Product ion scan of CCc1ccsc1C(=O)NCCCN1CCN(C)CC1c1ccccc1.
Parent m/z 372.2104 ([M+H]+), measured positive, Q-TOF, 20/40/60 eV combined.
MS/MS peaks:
dominant (30-100%): m/z 139.0217	196.0795	372.2111
intermediate (5-30%): m/z 111.0267
minor (0-5%): m/z 97.0116	105.0701	134.0967	148.1129	160.1118	198.0765	239.1216
